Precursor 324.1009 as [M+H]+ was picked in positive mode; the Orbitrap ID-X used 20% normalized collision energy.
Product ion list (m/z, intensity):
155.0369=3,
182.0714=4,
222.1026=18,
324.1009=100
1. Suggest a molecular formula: C17H14ClN5
2. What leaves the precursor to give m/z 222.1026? C3H3ClN2
3. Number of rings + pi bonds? 13
4. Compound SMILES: N#Cc1cc(N2CC(Cn3cc(Cl)cn3)C2)nc2ccccc12
